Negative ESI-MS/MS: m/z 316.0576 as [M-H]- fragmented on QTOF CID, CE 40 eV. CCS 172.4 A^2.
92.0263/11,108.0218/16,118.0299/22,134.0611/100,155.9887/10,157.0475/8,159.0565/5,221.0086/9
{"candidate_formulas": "C12H13F2N3O3S (+1.0 ppm), C9H18Cl2FN5S (+1.5 ppm), C9H20ClN3O3S2 (+4.5 ppm), C9H12ClF4N5O (-5.6 ppm), C10H21ClNO4PS (+9.9 ppm); 69 CHNOPSFCl formulas within 10 ppm", "formula": "C12H13F2N3O3S", "smiles": "Cn1cc(NS(=O)(=O)c2ccc(OCC(F)F)cc2)cn1"}
